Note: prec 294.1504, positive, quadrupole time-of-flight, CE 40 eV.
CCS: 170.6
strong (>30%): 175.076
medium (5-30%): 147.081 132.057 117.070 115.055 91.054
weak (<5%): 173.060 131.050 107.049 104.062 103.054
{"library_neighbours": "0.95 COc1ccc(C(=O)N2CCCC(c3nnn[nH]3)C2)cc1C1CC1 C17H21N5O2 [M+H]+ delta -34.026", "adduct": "[M+H]+", "neutral_mass": "293.1427", "formula": "C16H20FNO3", "fragments": "173.060 C11H9O2+, 147.081 C10H11O+, 132.057 C9H8O+, 131.050 C9H7O+, 117.070 C9H9+, 115.055 C9H7+, 104.062 C8H8+, 91.054 C7H7+", "smiles": "COc1ccc(C(=O)N2CC(F)CC2CO)cc1C1CC1"}
